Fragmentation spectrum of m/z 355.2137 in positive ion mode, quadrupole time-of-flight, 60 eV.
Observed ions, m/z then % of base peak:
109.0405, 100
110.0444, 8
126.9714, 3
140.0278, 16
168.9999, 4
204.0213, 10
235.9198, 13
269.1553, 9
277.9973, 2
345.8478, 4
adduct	[M+H]+
neutral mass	354.2056
precursor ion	C20H27N4O2+
fragments	109.0405 C5H5N2O+
formula	C20H26N4O2
rdbe	10
groups	amide; benzene ring; pyrazole
smiles	Cc1c(C(=O)Nc2ccccc2C(=O)NC(C)C)cnn1C1CCCC1
